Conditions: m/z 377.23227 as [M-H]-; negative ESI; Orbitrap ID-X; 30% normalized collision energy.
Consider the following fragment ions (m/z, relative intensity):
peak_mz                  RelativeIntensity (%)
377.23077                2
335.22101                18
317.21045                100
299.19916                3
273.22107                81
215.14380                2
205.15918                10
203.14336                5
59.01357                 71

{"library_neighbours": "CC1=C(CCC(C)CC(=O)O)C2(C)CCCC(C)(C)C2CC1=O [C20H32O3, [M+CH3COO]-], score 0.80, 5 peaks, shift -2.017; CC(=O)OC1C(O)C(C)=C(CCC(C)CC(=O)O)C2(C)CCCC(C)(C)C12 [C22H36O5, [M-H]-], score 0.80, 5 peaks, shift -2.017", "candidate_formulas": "C15H31FN6O4 (+1.2 ppm), C22H34O5 (-2.8 ppm), C20H33F3O3 (+3.6 ppm), C26H34S (+3.8 ppm); 13 CHNOPSFCl formulas within 5 ppm", "formula": "C22H34O5", "neutral_losses": "C2H2O (ketene) to 335.22101; C2H4O2 (acetic acid) to 317.21045", "groups": "carboxylic acid, ester, ketone", "smiles": "CC(=O)OC1C(=O)C(C)=C(CCC(C)CC(=O)O)C2(C)CCCC(C)(C)C12"}
